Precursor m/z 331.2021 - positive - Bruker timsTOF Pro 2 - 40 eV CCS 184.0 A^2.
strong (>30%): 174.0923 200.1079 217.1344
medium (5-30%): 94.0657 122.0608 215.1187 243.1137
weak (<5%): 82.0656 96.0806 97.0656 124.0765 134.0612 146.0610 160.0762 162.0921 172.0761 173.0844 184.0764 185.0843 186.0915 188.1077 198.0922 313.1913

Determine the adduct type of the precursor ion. [M+H]+. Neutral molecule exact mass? 330.1943. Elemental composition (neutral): C19H26N2O3. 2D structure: Cc1cccc2nc(C3CCN(C(=O)CC(O)C(C)C)CC3)oc12.
